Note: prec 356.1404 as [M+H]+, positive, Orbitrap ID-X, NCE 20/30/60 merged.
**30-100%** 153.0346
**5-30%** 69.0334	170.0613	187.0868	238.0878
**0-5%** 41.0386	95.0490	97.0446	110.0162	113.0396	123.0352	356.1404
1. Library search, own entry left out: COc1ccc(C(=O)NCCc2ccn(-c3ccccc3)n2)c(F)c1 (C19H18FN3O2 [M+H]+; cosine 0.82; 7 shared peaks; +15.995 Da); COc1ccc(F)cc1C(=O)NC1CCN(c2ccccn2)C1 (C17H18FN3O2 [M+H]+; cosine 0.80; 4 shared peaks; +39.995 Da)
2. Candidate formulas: C12H26N3O5PS (+0.1 ppm), C19H18FN3O3 (-0.3 ppm), C15H22F4NO2P (+2.0 ppm), C16H19F2N3O4 (-3.5 ppm), C11H25N5O4S2 (-4.7 ppm); 39 CHNOPSFCl formulas within 5 ppm
3. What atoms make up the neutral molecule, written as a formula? C19H18FN3O3
4. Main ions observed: 187.0868 C11H11N2O+; 170.0613 C8H9FNO2+; 153.0346 C8H6FO2+; 110.0162 C6H3FO+; 69.0334 C4H5O+
5. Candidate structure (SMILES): COc1ccc(C(=O)NCC(C)c2nc(-c3ccccc3)no2)c(F)c1
